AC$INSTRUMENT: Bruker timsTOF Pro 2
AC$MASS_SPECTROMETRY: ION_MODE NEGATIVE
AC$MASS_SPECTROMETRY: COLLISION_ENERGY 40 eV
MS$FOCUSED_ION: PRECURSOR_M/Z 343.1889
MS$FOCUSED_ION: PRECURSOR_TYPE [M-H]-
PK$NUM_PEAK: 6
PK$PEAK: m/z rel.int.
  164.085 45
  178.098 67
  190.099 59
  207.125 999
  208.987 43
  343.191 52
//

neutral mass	344.1961
formula	C17H24N6O2
rdbe	9
groups	amide, pyrrolidine, pyrazole, pyrimidine
smiles	CN(C)c1nc(O)cc(C2CCN(C(=O)c3cn[nH]c3C(C)C)C2)n1
